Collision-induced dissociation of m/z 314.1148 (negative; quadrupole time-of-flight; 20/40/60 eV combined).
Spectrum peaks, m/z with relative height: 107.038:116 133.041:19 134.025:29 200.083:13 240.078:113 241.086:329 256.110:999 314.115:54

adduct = [M-H]-
formula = C16H17N3O4
groups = carboxylic acid, amide, benzene ring, pyrazole
smiles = c1(OCC(=O)O)ccc(N(C)C(=O)c2cnn(C3CC3)c2)cc1
